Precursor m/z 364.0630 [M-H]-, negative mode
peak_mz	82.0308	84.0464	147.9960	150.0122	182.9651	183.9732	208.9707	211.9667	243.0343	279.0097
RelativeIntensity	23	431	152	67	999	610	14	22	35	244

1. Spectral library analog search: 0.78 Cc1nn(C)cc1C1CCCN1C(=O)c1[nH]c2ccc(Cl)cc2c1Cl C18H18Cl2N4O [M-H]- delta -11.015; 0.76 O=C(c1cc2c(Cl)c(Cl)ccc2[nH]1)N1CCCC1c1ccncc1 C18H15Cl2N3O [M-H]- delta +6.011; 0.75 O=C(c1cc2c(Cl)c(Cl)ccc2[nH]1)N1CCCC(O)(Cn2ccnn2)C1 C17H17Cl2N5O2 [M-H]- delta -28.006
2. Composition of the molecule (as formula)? C17H17Cl2N3O2
3. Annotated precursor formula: C17H16Cl2N3O2-
4. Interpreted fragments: 279.0097 C13H9Cl2N2O-; 183.9732 C8H4Cl2N-; 182.9651 C8H3Cl2N-; 150.0122 C8H5ClN-; 147.9960 C8H3ClN-; 84.0464 C4H6NO-
5. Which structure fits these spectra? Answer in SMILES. O=C(c1[nH]c2ccc(Cl)cc2c1Cl)N1CCC(N2CCCC2=O)C1
6. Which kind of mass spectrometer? Bruker timsTOF Pro 2
7. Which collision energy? 60 eV
8. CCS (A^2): 185.1
